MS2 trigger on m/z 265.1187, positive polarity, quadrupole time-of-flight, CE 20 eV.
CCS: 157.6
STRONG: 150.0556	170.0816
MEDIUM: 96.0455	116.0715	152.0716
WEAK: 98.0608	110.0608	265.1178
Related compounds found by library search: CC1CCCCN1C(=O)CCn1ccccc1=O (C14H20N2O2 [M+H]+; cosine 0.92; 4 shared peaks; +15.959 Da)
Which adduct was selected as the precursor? [M+H]+
Empirical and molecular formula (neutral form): C13H16N2O4
Top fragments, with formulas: 170.0816 C8H12NO3+, 150.0556 C8H8NO2+, 96.0455 C5H6NO+
Groups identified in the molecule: carboxylic acid; amide; pyridine; pyrrolidine
Putative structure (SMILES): O=C(O)C1CCN(C(=O)CCn2ccccc2=O)C1
